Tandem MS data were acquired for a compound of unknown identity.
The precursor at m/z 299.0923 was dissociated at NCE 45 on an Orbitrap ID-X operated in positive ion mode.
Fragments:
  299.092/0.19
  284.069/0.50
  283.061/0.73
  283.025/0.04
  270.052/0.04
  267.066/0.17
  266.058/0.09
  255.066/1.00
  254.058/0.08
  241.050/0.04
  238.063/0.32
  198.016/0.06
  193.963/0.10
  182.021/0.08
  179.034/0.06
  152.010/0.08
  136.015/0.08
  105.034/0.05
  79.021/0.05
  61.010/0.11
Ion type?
[M+H]+
So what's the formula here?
C17H14O5
Putative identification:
Moslosooflavone
Structure, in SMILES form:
c1ccccc1-c1cc(=O)c2c(O)cc(OC)c(OC)c2o1
